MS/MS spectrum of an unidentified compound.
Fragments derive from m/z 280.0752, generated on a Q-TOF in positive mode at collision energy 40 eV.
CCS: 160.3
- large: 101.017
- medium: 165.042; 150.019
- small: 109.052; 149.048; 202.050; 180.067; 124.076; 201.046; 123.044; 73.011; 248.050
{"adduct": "[M+H]+", "neutral_mass": "279.0678", "precursor_ion": "C12H14N3O3S+", "fragments": "165.042 C8H7NO3+, 101.017 C3H5N2S+", "formula": "C12H13N3O3S", "rdbe": "8", "groups": "amide; methoxy; benzene ring", "smiles": "c1(NC(=O)c2snnc2C)cc(OC)ccc1OC"}
